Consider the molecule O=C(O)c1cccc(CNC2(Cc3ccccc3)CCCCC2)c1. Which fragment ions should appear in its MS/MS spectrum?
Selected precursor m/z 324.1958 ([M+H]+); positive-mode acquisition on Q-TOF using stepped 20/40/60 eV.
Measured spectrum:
65.0385 20
77.0385 58
79.0542 42
81.0696 40
91.0544 999
95.0857 71
105.0701 137
107.0492 41
117.0701 45
135.0444 992
152.0709 438
173.1331 179
324.1954 29
Collision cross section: 178.9
